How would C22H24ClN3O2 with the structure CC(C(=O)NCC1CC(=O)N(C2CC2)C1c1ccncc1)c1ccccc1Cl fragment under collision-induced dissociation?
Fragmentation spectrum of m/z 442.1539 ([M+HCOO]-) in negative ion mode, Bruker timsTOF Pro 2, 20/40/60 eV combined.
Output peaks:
strong (>30%): 139.0317 [C8H8Cl-] 396.1487 [C22H23ClN3O2-]
medium (5-30%): 360.1697 [C22H22N3O2-]
